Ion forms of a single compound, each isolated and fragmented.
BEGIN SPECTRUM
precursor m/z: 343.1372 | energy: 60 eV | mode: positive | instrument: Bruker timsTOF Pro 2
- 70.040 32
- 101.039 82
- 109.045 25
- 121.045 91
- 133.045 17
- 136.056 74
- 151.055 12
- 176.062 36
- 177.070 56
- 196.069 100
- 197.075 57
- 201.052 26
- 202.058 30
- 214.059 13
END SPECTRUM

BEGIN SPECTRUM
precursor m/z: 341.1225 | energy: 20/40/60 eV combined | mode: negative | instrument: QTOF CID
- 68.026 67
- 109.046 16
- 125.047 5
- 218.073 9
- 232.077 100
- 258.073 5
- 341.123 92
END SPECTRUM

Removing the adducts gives 342.1299 from 343.1372 as [M+H]+; 342.1298 from 341.1225 as [M-H]-.
{"formula": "C18H16F2N4O", "fragments": "from the [M-H]- precursor, 258.073 C15H10F2NO-; 232.077 C16H10NO-; 218.073 C11H9FN3O-; 109.046 C7H6F-; 68.026 C2H2N3-", "smiles": "O=C(Cn1cncn1)NC(Cc1cccc(F)c1)c1cccc(F)c1"}
